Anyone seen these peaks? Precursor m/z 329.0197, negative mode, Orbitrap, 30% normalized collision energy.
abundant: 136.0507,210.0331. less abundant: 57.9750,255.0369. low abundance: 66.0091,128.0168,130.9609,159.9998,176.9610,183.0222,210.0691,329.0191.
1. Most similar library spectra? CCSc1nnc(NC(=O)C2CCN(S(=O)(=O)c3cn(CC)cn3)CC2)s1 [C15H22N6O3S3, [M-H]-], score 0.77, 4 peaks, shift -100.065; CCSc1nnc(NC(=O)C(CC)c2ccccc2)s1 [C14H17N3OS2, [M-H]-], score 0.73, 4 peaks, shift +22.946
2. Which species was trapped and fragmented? [M-H]-
3. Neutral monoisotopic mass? 330.0279
4. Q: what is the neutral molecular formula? C11H14N4O2S3
5. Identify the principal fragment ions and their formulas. 183.0222 C7H7N2O2S-, 130.9609 C2HN3S2-, 128.0168 C5H6NOS-, 57.9750 CNS-
6. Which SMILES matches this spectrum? CCSc1nnc(NC(=O)CSc2nc(C)c(C)o2)s1
